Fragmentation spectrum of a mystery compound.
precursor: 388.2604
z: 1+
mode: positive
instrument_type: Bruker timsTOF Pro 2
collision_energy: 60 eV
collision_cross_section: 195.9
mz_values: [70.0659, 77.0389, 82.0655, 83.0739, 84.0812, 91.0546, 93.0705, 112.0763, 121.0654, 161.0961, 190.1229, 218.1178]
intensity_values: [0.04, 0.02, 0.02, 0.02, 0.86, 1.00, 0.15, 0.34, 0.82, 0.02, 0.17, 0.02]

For [M+H]+ the neutral molecule weighs 388.2604 - 1.0073 = 387.2531.
Of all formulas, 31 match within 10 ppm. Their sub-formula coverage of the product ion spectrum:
C22H33N3O3 +2.4 ppm, 100%
C20H30FN7 -4.0 ppm, 100%
C18H29N9O +9.3 ppm, 100%
Fragment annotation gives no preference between C22H33N3O3 and C20H30FN7; C22H33N3O3 is the formula (+2.4 ppm, RDBE 8).
Assigned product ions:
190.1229 C12H16NO+, loss of C10H18N2O2
121.0654 C8H9O+, loss of C14H25N3O2
112.0763 C6H10NO+, loss of C16H24N2O2
93.0705 C7H9+, loss of C15H25N3O3
91.0546 C7H7+, loss of C15H27N3O3; benzyl/tropylium
84.0812 C5H10N+, loss of C17H24N2O3
70.0659 C4H8N+, loss of C18H26N2O3; pyrrolinium (proline/pyrrolidine immonium)
Bond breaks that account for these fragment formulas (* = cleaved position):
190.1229 *Oc1ccccc1CN1CCC(*)C1C
121.0654 *COc1ccccc1C*
112.0763 *CC(=O)N1CCCC1
93.0705 *Cc1ccccc1*
Compound: CC1C(N2CCOCC2)CCN1Cc1ccccc1OCC(=O)N1CCCC1; Formula: C22H33N3O3
